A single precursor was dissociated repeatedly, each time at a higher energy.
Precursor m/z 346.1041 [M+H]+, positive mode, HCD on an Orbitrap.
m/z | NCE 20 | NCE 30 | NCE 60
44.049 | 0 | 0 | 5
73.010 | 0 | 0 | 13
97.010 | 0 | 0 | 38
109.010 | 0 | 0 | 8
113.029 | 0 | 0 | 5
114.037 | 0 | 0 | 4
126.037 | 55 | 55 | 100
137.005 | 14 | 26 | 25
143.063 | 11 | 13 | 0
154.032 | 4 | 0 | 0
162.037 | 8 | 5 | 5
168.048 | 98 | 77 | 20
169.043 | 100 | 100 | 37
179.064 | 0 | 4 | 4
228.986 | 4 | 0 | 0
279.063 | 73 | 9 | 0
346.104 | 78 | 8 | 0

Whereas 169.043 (C7H9N2OS+) is the most intense fragment under gentle conditions, 126.037 (C6H8NS+) prevails under harsh ones.
{"fragments": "279.063 C13H15N2OS2+; 169.043 C7H9N2OS+; 168.048 C8H10NOS+; 143.063 C6H11N2S+; 137.005 C7H5OS+; 126.037 C6H8NS+; 97.010 C5H5S+", "formula": "C17H19N3OS2", "smiles": "Cc1csc(CCNC(=O)CC(c2ccsc2)n2cccc2)n1", "name": "EiM08-39271"}
